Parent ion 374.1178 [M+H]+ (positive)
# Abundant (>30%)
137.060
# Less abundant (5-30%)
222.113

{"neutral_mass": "373.1096", "formula": "C18H19N3O4S", "smiles": "O(C)c1ccc(CN2CCOCC2c2nc(-c3cccs3)no2)cc1O", "instrument": "Bruker timsTOF Pro 2", "collision_energy": "20 eV", "ccs": "188.7"}
